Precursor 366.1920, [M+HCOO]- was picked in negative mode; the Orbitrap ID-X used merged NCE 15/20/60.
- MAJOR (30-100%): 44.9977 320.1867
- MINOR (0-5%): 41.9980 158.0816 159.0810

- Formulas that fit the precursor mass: C16H29F2NOS (0.0 ppm), C18H27NO4 (-0.7 ppm), C13H28ClN5O2 (+2.0 ppm), C19H28FNS (+3.6 ppm), C11H24F5N5 (-4.3 ppm); 10 CHNOPSFCl formulas within 5 ppm
- Formula: C18H27NO4
- What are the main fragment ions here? 320.1867 C18H26NO4-
- Informative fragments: 41.9980 = cyanate
- how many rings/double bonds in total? 6
- SMILES: O1CCC(C(=O)NCC(C)(O)CCOC)(c2ccccc2)CC1
